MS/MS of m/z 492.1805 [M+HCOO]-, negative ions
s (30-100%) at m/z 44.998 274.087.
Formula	C22H29N3O5S
Groups	amide; sulfonamide; benzene ring; pyrrolidine; furan
Smiles	CCc1ccc(-c2ccc(C(=O)N(CC(=O)NC)CC3CCN(S(C)(=O)=O)C3)o2)cc1
Instrument	Orbitrap ID-X
Collision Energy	15% (normalized)
